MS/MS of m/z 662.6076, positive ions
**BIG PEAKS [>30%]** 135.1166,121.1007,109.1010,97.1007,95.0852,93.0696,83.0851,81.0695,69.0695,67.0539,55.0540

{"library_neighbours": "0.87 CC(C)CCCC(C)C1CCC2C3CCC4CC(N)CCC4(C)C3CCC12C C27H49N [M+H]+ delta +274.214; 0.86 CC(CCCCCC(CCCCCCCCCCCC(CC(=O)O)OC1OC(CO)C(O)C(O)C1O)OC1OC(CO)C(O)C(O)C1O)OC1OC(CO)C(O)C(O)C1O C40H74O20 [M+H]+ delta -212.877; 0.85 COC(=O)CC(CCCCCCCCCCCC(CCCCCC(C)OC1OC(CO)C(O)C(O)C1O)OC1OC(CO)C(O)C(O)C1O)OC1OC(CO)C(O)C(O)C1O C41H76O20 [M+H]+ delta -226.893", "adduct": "[M]+", "formula": "C42H80NO4+", "fragments": "95.0852 C7H11+; 83.0851 C6H11+; 81.0695 C6H9+; 69.0695 C5H9+; 55.0540 C4H7+", "class": "Fatty acid esters", "groups": "ester, quaternary ammonium, long alkyl chain", "smiles": "CCCCCCCCC=CCCCCCCCC(=O)OCC(C[N+](C)(C)C)OC(=O)CCCCCCCC=CCCCCCCCC", "instrument": "Orbitrap ID-X", "collision_energy": "45% (normalized)"}
